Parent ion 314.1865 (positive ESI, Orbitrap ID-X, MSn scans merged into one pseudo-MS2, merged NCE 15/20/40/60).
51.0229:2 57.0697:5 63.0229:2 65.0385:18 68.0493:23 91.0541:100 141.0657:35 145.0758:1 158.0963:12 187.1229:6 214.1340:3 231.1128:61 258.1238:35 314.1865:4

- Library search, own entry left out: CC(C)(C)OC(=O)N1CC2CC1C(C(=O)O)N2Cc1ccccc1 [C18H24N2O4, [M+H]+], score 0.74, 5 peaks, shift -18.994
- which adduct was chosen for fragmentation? [M+H]+
- Anyone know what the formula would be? C18H23N3O2
- Calculated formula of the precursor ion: C18H24N3O2+
- Which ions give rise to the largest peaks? 258.1238 C14H16N3O2+; 231.1128 C13H15N2O2+; 91.0541 C7H7+; 68.0493 C4H6N+; 65.0385 C5H5+
- Neutral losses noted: C4H8 (butene) to 258.1238
- Which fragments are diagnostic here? 91.0541 = benzyl/tropylium, 57.0697 = butyl cation
- Proposed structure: CC(C)(C)OC(=O)N1CC2CC1C(C#N)N2Cc1ccccc1
